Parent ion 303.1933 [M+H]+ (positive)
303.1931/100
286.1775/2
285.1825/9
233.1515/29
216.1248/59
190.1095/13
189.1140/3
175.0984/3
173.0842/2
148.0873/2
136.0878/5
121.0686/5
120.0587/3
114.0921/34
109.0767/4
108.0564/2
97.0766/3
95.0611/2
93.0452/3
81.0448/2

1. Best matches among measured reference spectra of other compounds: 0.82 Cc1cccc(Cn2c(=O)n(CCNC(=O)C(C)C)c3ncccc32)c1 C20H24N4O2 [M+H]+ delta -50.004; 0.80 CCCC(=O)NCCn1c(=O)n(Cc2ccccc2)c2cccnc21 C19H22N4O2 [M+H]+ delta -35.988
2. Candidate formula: C15H22N6O
3. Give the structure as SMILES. Cc1cc(C)n(-c2cncc(NCCNC(=O)C(C)C)n2)n1
4. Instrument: Bruker timsTOF Pro 2
5. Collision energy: stepped 20/40/60 eV
6. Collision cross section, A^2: 169.4
